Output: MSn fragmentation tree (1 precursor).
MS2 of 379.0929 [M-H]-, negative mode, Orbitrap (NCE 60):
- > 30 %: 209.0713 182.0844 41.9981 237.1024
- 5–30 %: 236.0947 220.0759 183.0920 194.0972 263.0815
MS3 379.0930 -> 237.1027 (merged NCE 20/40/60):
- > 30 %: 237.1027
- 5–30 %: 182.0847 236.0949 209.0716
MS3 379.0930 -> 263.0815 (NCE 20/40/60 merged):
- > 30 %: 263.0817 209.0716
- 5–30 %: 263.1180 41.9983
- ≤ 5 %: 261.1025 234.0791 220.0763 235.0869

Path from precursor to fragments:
C20H15N2O6- -(C5H2O5)-> C15H13N2O-
C20H15N2O6- -(C4H4O4)-> C16H11N2O2-
Formula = C20H16N2O6
Smiles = O=C(O)C=CC(=O)Nc1ccc(-c2ccc(NC(=O)C=CC(=O)O)cc2)cc1
